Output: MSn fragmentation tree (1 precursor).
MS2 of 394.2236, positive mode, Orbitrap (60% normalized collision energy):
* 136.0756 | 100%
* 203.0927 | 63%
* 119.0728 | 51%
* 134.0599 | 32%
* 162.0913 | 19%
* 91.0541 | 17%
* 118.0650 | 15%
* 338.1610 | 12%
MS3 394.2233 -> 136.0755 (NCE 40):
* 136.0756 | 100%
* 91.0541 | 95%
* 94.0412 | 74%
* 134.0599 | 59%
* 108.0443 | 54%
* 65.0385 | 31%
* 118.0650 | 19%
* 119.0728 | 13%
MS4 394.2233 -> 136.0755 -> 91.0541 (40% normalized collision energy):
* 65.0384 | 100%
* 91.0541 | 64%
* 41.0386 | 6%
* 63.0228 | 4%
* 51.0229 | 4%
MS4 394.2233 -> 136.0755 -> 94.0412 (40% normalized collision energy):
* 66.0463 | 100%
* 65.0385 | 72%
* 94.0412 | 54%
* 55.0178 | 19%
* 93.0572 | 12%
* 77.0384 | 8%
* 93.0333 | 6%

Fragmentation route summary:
C22H28N5O2+ -(C14H18N4O)-> C8H10NO+ -(CH3NO)-> C7H7+
C22H28N5O2+ -(C14H18N4O)-> C8H10NO+ -(C2H4N)-> C6H6O+
Which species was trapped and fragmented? [M+H]+. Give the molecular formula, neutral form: C22H27N5O2. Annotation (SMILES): CCC(C)n1ncn(-c2ccc(N3CCN(c4ccc(O)cc4)CC3)cc2)c1=O.
